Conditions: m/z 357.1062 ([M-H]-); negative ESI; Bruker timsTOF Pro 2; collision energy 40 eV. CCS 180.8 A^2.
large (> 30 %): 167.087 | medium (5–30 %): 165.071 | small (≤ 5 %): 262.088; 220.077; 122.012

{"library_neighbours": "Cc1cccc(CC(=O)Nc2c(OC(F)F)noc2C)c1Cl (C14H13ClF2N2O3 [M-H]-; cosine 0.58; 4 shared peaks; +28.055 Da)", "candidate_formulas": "C19H16F2N2O3 (+1.6 ppm), C11H20F6N2O2S (-4.2 ppm), C8H18F4N4O7 (+6.5 ppm), C14H22F4N2S2 (-7.2 ppm); 102 CHNOPSFCl formulas within 10 ppm", "formula": "C19H16F2N2O3", "smiles": "Cc1onc(OC(F)F)c1NC(=O)C(c1ccccc1)c1ccccc1"}
